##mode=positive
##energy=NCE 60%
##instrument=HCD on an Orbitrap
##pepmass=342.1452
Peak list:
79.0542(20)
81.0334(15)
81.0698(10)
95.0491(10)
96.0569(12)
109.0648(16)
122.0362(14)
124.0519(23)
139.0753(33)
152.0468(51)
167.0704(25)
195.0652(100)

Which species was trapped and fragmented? [M+H]+. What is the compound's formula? C18H19N3O4. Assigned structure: COc1cc(C(=O)Nc2nc3ccccc3n2C)cc(OC)c1OC.
